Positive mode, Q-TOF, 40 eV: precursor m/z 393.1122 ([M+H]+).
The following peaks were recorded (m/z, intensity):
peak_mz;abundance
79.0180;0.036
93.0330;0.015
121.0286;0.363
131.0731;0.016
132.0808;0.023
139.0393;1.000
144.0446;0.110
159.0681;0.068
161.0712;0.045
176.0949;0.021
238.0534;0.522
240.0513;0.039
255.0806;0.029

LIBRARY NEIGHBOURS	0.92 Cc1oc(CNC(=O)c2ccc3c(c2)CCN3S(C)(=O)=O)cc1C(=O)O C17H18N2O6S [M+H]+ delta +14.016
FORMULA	C18H20N2O6S
FRAGMENTS	238.0534 C11H12NO3S+, 159.0681 C10H9NO+, 144.0446 C9H6NO+, 139.0393 C7H7O3+, 121.0286 C7H5O2+, 79.0180 C5H3O+
SMILES	Cc1oc(CNC(=O)c2ccc3c(c2)CC(C)N3S(C)(=O)=O)cc1C(=O)O
NAME	5-{[(1-methanesulfonyl-2-methyl-2,3-dihydro-1H-indol-5-yl)formamido]methyl}-2-methylfuran-3-carboxylic acid
